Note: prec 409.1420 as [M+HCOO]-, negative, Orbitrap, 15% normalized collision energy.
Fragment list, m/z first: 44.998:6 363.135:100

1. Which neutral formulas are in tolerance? C11H21FN8O3S (-0.9 ppm), C12H27Cl2FN4O3 (-1.7 ppm), C14H28F3O3PS (-3.0 ppm), C21H20N2O4 (+4.1 ppm), C13H22ClF5N4 (-4.2 ppm); 45 CHNOPSFCl formulas within 5 ppm
2. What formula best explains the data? C21H20N2O4
3. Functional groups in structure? amide, methoxy, benzene ring, furan
4. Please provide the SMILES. COc1ccc(CC(=O)Nc2cccc(C(=O)NCc3ccco3)c2)cc1
5. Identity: N-(2-furylmethyl)-3-{[(4-methoxyphenyl)acetyl]amino}benzamide
